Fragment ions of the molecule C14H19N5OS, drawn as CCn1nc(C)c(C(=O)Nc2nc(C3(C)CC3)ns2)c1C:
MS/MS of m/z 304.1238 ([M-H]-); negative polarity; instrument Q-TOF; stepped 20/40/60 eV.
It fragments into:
big peaks (30-100%): 191.0942 304.1242 [C14H18N5OS-]
mid-size peaks (5-30%): 163.0629 95.0620 [C5H7N2-] 123.0928 [C7H11N2-]
Collision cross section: 181.4
